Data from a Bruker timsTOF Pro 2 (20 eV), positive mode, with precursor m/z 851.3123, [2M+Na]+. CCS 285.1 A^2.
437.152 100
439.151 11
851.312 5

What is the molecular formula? C22H26N2O4S
